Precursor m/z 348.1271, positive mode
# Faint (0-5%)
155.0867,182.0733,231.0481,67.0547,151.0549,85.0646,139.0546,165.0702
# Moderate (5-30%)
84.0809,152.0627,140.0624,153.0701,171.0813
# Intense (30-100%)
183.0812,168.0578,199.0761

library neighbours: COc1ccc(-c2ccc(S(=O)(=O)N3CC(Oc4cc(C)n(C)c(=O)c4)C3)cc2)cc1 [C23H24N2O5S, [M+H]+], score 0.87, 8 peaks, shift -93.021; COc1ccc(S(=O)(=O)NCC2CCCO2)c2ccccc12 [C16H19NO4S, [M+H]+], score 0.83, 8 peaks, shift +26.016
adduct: [M+H]+
formula: C18H21NO4S
rdbe: 9
name: 4'-methoxy-N-[(oxolan-2-yl)methyl]-[1,1'-biphenyl]-4-sulfonamide
smiles: COc1ccc(-c2ccc(S(=O)(=O)NCC3CCCO3)cc2)cc1
instrument: Bruker timsTOF Pro 2
collision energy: 40 eV
ccs: 185.9
